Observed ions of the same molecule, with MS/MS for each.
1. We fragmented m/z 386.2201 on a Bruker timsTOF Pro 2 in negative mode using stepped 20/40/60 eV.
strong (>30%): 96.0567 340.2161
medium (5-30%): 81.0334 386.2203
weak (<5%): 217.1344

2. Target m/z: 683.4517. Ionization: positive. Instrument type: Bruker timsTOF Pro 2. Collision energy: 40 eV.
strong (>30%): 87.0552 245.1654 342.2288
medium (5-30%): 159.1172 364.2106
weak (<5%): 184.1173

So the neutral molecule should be 341.2219 from 386.2201 as [M+HCOO]-; 341.2222 from 683.4517 as [2M+H]+.
{"formula": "C19H27N5O", "fragments": "from the [M+HCOO]- precursor, 340.2161 C19H26N5O-, 217.1344 C13H17N2O-, 96.0567 C4H6N3-", "smiles": "CCc1nncn1CCNC(=O)NC(C)c1ccc2c(c1)CCCC2"}
